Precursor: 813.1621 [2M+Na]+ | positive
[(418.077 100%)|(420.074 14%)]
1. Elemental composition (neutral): C18H21NO5S2
2. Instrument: Bruker timsTOF Pro 2
3. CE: 40 eV
4. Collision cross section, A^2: 262.0
